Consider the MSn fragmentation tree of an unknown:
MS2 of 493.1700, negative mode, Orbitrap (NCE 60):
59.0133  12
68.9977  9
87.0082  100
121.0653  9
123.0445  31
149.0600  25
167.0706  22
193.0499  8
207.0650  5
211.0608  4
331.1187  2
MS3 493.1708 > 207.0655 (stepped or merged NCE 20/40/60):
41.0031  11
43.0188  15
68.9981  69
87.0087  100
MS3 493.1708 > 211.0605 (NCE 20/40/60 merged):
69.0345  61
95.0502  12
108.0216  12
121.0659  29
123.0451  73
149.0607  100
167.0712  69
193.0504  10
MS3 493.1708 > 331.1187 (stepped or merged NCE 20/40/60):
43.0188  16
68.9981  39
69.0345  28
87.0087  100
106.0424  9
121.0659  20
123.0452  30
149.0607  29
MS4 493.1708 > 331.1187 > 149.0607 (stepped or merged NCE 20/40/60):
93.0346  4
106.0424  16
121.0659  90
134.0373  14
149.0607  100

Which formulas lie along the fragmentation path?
C24H29O11- -(C13H18O7)-> C11H11O4-
C24H29O11- -(C14H18O6)-> C10H11O5-
C24H29O11- -(C6H10O5)-> C18H19O6- -(C9H10O4)-> C9H9O2-
Adduct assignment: [M-H]-. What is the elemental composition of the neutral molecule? C24H30O11. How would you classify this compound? Prenol lipids. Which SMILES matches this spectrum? CC1C(=O)CC2C(C(=O)OCCc3ccc(O)cc3)=COC(OC3OC(CO)C(O)C(O)C3O)C12. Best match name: Syringopicroside. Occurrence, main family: Oleaceae.
